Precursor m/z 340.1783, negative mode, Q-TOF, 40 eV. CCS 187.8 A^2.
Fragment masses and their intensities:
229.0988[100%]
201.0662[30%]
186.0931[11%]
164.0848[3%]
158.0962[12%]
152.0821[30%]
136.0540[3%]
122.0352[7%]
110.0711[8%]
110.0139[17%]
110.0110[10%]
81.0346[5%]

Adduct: [M-H]-
Neutral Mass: 341.1852
Precursor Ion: C18H22N5O2-
Fragments: 229.0988 C13H13N2O2-, 201.0662 C11H9N2O2-, 186.0931 C12H12NO-, 158.0962 C11H12N-, 152.0821 C7H10N3O-
Formula: C18H23N5O2
Rdbe: 10
Groups: amide; tertiary amine; benzene ring; pyrrolidine; pyrazole
Smiles: Cc1c(NC(=O)C2CCC(C(N)=O)N2Cc2ccccc2)cnn1C
